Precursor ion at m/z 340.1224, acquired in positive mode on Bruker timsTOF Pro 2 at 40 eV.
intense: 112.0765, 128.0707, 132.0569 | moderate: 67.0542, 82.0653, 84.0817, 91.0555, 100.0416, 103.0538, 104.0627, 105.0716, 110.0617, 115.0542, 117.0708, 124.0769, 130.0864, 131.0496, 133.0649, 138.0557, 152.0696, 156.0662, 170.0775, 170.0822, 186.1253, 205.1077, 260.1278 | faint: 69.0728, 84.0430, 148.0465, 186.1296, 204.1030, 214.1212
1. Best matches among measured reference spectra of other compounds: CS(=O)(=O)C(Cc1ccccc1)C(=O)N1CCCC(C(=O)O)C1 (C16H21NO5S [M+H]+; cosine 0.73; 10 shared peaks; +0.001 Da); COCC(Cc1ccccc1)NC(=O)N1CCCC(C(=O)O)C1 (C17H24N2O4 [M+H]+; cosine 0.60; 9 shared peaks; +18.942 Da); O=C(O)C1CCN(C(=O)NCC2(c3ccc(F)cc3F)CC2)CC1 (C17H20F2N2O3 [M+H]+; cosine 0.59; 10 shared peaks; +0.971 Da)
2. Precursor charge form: [M+H]+
3. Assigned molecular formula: C16H21NO5S
4. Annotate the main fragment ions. 132.0569 C9H8O+; 131.0496 C9H7O+; 128.0707 C6H10NO2+; 112.0765 C6H10NO+; 84.0817 C5H10N+
5. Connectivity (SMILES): CS(=O)(=O)C(Cc1ccccc1)C(=O)N1CCC(C(=O)O)CC1
